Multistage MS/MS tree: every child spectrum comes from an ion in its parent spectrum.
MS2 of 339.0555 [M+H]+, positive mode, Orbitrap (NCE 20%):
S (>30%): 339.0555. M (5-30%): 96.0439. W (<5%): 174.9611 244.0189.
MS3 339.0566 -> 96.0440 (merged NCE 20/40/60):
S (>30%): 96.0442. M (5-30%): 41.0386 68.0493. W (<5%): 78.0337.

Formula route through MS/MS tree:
C15H16ClN2O3S+ -(C10H10ClNO2S)-> C5H6NO+
Which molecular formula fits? C15H15ClN2O3S
Propose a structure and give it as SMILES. O=S(=O)(c1ccccc1Cl)N1CC(COc2cccnc2)C1
